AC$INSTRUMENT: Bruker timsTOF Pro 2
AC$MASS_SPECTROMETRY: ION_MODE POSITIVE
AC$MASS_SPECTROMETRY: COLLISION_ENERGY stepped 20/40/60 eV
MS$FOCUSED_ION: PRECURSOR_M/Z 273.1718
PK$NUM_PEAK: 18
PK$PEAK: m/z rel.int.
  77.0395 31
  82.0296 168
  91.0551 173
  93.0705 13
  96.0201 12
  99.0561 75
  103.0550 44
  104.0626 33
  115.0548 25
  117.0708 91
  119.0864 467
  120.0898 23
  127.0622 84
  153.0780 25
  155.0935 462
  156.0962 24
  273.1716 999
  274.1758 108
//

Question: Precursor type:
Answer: [M+H]+
Question: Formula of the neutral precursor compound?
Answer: C15H20N4O
Question: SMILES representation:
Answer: CCn1nncc1C(=O)N(C)C(C)c1ccc(C)cc1
